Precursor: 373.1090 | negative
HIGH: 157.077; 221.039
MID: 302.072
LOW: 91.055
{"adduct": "[M-H]-", "candidate_formulas": "C13H27O8PS (-0.4 ppm), C16H18N6O3S (+0.4 ppm), C15H22F4O4S (-3.3 ppm), C13H24FO9P (+5.6 ppm); 132 CHNOPSFCl formulas within 10 ppm", "formula": "C16H18N6O3S", "fragments": "302.072 C13H12N5O2S-, 221.039 C10H9N2O2S-, 157.077 C10H9N2-", "rdbe": "11", "groups": "amide, sulfonamide, benzene ring, pyrazole", "smiles": "NC(=O)CCn1ccc(NS(=O)(=O)c2cnn(Cc3ccccc3)c2)n1", "instrument": "Bruker timsTOF Pro 2", "collision_energy": "40 eV", "ccs": "185.8"}
